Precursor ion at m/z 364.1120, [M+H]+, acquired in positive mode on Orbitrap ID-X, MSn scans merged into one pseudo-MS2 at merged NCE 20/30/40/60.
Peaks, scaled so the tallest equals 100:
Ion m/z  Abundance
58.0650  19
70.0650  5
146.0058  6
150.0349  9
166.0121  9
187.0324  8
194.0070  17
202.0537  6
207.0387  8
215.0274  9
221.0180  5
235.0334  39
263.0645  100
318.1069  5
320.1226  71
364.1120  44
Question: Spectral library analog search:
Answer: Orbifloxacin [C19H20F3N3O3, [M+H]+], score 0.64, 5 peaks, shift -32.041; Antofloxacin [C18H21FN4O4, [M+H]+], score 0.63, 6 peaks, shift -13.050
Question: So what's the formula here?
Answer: C17H18FN3O3S
Question: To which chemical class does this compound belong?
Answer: Quinoline carboxylic acids
Question: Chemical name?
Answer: Rufloxacin
Question: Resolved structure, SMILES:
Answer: CN1CCN(c2c(F)cc3c(=O)c(C(=O)O)cn4c3c2SCC4)CC1
